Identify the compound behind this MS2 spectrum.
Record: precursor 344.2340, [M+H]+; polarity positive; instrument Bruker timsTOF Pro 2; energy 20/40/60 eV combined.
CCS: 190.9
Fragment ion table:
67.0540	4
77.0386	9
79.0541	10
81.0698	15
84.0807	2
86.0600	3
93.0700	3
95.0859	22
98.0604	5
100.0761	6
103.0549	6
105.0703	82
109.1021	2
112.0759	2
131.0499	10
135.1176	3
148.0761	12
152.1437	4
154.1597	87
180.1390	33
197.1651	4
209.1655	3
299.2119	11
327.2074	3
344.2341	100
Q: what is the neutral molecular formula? C20H29N3O2. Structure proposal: C1CCC(C2CCCN(C(=O)NCc3ccc(CC(N)=O)cc3)C2)C1.
